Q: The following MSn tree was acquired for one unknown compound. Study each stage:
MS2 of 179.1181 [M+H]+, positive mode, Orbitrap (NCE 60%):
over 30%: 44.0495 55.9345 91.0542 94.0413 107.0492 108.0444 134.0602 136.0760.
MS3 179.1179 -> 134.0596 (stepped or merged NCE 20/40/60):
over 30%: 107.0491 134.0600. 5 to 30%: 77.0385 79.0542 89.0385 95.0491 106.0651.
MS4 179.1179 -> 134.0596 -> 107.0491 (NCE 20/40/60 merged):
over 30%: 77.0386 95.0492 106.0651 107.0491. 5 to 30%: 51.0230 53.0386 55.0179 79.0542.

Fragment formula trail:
C10H15N2O+ -(C2H7N)-> C8H8NO+ -(CHN)-> C7H7O+
1. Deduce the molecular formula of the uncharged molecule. C10H14N2O
2. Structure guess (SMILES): Oc1ccc(N2CCNCC2)cc1
3. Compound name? 1-(4-Hydroxyphenyl)piperazine
